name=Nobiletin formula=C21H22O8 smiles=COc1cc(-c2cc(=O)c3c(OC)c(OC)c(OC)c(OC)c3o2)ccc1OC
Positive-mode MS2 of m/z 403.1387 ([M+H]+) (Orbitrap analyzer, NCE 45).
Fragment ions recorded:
  {"mz": 373.093, "int": 100} <C19H17O8+>
  {"mz": 327.087, "int": 19} <C18H15O6+>
  {"mz": 211.024, "int": 11}
  {"mz": 358.070, "int": 7}
  {"mz": 183.029, "int": 7}
  {"mz": 355.082, "int": 7} <C19H15O7+>
  {"mz": 330.075, "int": 6}
  {"mz": 165.055, "int": 5}
  {"mz": 301.072, "int": 4}
  {"mz": 345.098, "int": 4} <C18H17O7+>
  {"mz": 229.035, "int": 4}
  {"mz": 163.075, "int": 3}
  {"mz": 299.093, "int": 2}
